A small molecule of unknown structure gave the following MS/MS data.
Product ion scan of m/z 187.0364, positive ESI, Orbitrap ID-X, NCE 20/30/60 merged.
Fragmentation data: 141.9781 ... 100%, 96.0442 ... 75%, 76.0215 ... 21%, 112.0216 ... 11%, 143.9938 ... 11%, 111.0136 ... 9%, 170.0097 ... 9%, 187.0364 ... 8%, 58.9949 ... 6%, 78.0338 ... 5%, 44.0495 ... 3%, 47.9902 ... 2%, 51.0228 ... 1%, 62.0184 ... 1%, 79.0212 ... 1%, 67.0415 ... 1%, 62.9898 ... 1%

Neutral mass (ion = [M+H]+): 187.0364 - 1.0073 = 186.0291 Da.
Neutral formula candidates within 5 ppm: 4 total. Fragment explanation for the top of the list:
C9H5F3O -0.7 ppm, 1%
C4H11FN2OS2 -3.0 ppm, 14%
C7H10N2S2 +3.1 ppm, 70%
Annotation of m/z 141.9781 as C5H4NS2+ requires C7H10N2S2; C4H11FN2OS2 cannot supply it.
Since C7H10N2S2 explains more fragment intensity than any rival, it was chosen (+3.1 ppm, RDBE 4).
Candidate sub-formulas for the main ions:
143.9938 C5H6NS2+, loss of C2H5N
141.9781 C5H4NS2+, loss of C2H7N
112.0216 C5H6NS+, loss of C2H5NS
111.0136 C5H5NS+, loss of C2H6NS
76.0215 C2H6NS+, loss of C5H5NS
Structural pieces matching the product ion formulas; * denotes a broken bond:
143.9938 *SSc1ccccn1
141.9781 *SSc1ccccn1
112.0216 *Sc1ccccn1
111.0136 *Sc1ccccn1
Candidate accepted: c1cccc(SSCCN)n1, C7H10N2S2.
